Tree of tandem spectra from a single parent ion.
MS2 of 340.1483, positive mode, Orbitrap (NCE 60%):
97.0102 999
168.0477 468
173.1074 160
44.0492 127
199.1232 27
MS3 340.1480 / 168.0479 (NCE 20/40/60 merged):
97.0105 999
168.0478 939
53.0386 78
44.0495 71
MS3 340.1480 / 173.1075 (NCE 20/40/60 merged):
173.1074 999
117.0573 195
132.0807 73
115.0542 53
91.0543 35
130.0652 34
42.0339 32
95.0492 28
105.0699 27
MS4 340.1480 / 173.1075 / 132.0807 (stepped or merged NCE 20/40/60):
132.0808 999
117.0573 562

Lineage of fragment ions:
C19H22N3OS+, minus C11H12N2 gives C8H10NOS+
C19H22N3OS+, minus C8H9NOS gives C11H13N2+, minus C2H3N gives C9H10N+
Adduct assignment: [M+H]+. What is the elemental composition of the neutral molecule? C19H21N3OS. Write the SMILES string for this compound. Cc1nn(CCNC(=O)Cc2cccs2)c(C)c1-c1ccccc1.
